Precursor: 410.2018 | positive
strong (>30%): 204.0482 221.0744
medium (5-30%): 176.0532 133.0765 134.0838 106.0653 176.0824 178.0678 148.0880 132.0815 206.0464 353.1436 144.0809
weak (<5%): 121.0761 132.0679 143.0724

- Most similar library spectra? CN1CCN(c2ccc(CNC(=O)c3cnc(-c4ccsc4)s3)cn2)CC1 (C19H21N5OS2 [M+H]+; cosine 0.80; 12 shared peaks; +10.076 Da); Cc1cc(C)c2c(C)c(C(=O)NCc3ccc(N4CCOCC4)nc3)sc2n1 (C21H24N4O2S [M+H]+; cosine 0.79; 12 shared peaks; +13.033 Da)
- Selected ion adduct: [M+H]+
- What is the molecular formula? C22H27N5OS
- Resolved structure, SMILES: Cc1cc(C)c2c(C)c(C(=O)NCc3ccc(N4CCN(C)CC4)nc3)sc2n1
- Instrument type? Bruker timsTOF Pro 2
- Collision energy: 60 eV
- CCS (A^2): 212.3
